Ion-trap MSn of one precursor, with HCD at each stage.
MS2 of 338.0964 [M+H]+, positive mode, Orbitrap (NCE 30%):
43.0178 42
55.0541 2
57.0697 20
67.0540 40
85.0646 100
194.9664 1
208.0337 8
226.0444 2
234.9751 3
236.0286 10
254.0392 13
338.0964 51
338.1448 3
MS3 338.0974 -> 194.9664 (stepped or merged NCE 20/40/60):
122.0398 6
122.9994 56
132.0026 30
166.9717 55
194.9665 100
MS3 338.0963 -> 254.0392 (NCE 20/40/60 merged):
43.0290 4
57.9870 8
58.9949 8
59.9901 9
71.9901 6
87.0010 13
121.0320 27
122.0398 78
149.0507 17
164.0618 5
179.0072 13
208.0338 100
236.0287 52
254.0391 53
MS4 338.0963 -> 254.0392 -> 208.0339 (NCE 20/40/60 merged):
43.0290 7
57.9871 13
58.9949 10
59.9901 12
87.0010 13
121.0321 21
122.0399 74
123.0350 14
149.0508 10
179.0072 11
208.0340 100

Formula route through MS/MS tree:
C15H17FN3O3S+ -(C5H8O)-> C10H9FN3O2S+ -(CH2O2)-> C9H7FN3S+
Formula	C15H16FN3O3S
Smiles	O1CCCC1Cn1c(SCC(=O)O)nnc1-c1ccc(F)cc1
